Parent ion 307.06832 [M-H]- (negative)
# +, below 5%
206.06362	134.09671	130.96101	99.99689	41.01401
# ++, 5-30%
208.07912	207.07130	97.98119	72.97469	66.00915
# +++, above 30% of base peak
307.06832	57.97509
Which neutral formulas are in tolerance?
C7H19Cl2FN6S (+1.0 ppm), C12H18ClFN2O2S (-1.8 ppm), C15H17ClN2OS (+1.9 ppm), C13H16N4OS2 (-3.1 ppm); 35 CHNOPSFCl formulas within 5 ppm
Elemental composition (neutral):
C13H16N4OS2
Putative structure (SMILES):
CCc1cccc(C)c1NC(=O)CSc1nnc(N)s1
MS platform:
Orbitrap ID-X
Energy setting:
merged NCE 20/30/60
